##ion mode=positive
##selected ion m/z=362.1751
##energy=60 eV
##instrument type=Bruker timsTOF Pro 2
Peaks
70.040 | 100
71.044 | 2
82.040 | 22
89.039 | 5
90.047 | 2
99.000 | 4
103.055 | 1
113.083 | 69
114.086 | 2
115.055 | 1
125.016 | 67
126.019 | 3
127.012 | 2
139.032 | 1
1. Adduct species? [M+H]+
2. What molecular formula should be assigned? C18H24ClN5O
3. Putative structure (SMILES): CN(Cc1nnc[nH]1)C(=O)NC1CCCCCC1c1ccc(Cl)cc1
